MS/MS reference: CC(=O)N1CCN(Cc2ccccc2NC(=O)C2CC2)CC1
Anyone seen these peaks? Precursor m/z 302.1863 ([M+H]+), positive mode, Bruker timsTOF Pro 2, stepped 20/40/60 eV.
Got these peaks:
# big peaks (>30%)
106.066 [C7H8N+]	174.092 [C11H12NO+]	302.187 [C17H24N3O2+]
# mid-size peaks (5-30%)
132.045 [C8H6NO+]	146.061 [C9H8NO+]
# small peaks (<5%)
128.050 [C9H6N+]	146.097 [C10H12N+]
